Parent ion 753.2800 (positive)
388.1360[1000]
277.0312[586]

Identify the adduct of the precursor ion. [2M+Na]+
Mass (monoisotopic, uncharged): 365.1463
Anyone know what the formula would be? C17H18F3N5O
MS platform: Bruker timsTOF Pro 2
Which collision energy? 60 eV
CCS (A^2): 256.2
